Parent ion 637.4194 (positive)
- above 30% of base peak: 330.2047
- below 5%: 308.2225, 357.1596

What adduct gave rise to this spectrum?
[2M+Na]+
What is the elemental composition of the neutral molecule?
C18H29NO3
Label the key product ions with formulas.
330.2047 C18H29NNaO3+
Instrument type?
Bruker timsTOF Pro 2
Which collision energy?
stepped 20/40/60 eV
CCS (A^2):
246.6
